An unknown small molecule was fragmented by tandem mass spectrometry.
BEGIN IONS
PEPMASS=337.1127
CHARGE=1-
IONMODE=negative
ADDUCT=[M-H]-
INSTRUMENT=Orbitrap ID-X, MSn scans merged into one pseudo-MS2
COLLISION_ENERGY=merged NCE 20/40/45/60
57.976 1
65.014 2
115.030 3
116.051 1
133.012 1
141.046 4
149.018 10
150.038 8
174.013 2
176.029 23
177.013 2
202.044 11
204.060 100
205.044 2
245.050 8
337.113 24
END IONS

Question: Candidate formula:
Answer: C18H18N4OS
Question: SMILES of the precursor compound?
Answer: Cc1ccccc1C(=O)NNc1ncnc2sc3c(c12)CCCC3
